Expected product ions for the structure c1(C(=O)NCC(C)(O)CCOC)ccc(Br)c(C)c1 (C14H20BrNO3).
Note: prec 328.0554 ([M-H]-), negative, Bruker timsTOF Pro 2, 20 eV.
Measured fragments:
328.0556 [1.00] 296.0293 [0.41] 267.9979 [0.30] 78.9187 [0.14] 225.9880 [0.09] 146.0616 [0.07] 211.9721 [0.06] 279.9976 [0.06]
